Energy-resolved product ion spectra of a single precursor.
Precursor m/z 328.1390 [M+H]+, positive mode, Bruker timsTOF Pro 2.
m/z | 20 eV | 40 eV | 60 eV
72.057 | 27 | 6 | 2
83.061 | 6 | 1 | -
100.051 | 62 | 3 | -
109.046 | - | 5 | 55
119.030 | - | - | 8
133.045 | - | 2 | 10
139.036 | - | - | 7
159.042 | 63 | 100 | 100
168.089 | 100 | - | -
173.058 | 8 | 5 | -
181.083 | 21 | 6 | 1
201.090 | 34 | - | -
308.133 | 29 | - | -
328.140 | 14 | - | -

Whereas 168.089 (C6H10N5O+) is the most intense fragment under gentle conditions, 159.042 (C8H6F3+) prevails under harsh ones.
Fragments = 308.133 C14H16F2N5O+; 201.090 C11H12F3+; 168.089 C6H10N5O+; 159.042 C8H6F3+
Formula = C14H16F3N5O
Smiles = CC(C)(Cc1ccc(C(F)(F)F)cc1)NC(=O)Cn1cnnn1
Name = N-{2-methyl-1-[4-(trifluoromethyl)phenyl]propan-2-yl}-2-(1H-1,2,3,4-tetrazol-1-yl)acetamide
